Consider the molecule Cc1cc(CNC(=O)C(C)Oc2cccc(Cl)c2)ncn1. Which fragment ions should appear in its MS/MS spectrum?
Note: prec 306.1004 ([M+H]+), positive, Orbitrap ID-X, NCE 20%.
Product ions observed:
strong (above 30% of base peak) | 306.1004
medium (5-30%) | 122.0711, 123.0789, 124.0868, 150.1024, 155.0257, 160.0868, 161.0946, 178.0975, 179.1053, 288.0901
